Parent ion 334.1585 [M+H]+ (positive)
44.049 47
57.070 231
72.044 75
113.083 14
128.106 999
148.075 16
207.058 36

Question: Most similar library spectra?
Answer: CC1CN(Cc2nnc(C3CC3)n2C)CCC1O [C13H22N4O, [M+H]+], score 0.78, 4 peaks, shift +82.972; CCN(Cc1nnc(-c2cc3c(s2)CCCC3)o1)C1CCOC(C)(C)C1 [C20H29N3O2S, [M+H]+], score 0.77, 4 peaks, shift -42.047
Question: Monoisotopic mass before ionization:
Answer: 333.1511
Question: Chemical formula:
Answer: C17H23N3O2S
Question: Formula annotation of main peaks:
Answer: 207.058 C10H11N2OS+, 128.106 C7H14NO+, 72.044 C3H6NO+, 57.070 C4H9+, 44.049 C2H6N+
Question: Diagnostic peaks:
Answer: 57.070 = butyl cation
Question: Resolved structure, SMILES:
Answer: c1cc(-c2cnc(SCCNC(=O)C(C)(C)C)[nH]2)ccc1OC
Question: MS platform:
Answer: Orbitrap ID-X
Question: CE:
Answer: NCE 60
